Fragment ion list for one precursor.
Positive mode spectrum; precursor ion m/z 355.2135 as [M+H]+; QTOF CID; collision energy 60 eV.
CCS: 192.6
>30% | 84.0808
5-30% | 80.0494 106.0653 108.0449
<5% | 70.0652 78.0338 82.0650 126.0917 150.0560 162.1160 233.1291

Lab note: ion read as [M+H]+, so M = 355.2135 - 1.0073 = 354.2062 Da.
formula_candidates=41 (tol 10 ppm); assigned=C20H26N4O2; error=+1.8 ppm; rdbe=10
Fragment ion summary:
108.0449 C6H6NO+, loss of C14H21N3O
106.0653 C7H8N+, loss of C13H19N3O2
84.0808 C5H10N+, loss of C15H17N3O2; tetrahydropyridinium (piperidine type)
80.0494 C5H6N+, loss of C15H21N3O2
Portions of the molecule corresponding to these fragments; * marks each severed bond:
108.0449 *C(=O)c1ccc(*)n1C
106.0653 *C(C)c1ccccn1
84.0808 *C1CCCCN1*
80.0494 *c1ccccn1
ID: CC(=O)N1CCCCC1c1ccc(C(=O)NC(C)c2ccccn2)n1C  FORMULA: C20H26N4O2
